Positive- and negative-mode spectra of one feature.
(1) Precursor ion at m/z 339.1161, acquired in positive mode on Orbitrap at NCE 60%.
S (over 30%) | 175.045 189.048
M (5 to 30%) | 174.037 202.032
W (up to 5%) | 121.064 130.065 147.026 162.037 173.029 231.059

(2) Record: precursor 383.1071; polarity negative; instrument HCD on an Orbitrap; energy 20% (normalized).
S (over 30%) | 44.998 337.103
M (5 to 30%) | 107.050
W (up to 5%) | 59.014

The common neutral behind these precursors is 338.1088 from 339.1161 as [M+H]+; 338.1089 from 383.1071 as [M+HCOO]-.
1. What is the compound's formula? C19H18N2O2S
2. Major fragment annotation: from the [M+H]+ precursor, 231.059 C12H11N2OS+; 202.032 C11H8NOS+; 189.048 C10H9N2S+; 175.045 C10H9NS+; 174.037 C10H8NS+
3. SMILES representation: c1cscc1-c1cncc(CNC(=O)COc2ccccc2C)c1
